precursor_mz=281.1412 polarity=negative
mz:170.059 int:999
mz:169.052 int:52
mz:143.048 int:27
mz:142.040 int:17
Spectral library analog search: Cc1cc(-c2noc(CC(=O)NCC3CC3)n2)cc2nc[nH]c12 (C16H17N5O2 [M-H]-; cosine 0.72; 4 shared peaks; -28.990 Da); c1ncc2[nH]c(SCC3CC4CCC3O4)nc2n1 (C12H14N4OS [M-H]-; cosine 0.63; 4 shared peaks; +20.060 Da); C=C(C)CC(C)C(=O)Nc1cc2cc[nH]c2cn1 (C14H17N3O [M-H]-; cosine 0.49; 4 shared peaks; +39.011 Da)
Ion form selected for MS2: [M-H]-
Mass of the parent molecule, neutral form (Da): 282.1481
Candidate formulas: C16H18N4O (+1.5 ppm), C12H23FO6 (+2.2 ppm), C10H23ClN4O3 (+9.2 ppm); 19 CHNOPSFCl formulas within 10 ppm
Chemical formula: C16H18N4O
Looking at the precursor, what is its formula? C16H17N4O-
Annotation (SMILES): Cc1cc(-c2noc(CCCC3CC3)n2)cc2nc[nH]c12
What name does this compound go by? 5-[5-(3-cyclopropylpropyl)-1,2,4-oxadiazol-3-yl]-7-methyl-1H-1,3-benzodiazole
Instrument: Bruker timsTOF Pro 2
Energy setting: 40 eV
Collision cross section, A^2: 177.4
